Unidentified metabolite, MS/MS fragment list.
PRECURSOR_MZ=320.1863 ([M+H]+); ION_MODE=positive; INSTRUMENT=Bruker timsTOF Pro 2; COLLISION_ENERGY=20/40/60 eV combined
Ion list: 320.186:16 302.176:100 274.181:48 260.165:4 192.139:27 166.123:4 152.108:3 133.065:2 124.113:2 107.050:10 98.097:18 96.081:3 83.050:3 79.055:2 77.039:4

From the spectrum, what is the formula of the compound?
C18H25NO4
Structure, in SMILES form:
O=C(O)CCCCC(=O)N1CCCC(COc2ccccc2)C1
